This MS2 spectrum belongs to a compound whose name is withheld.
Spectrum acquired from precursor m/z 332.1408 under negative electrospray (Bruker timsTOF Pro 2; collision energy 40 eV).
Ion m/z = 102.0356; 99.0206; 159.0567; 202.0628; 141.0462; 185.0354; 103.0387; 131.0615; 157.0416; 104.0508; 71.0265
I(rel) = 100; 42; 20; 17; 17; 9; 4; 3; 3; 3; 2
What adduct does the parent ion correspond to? [M-H]-
Proposed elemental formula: C20H19N3O2
Contained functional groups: amide, nitrile, benzene ring
Putative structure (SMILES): c1ccc2c(c1)CC(C)(NC(=O)CNC(=O)c1ccc(C#N)cc1)C2
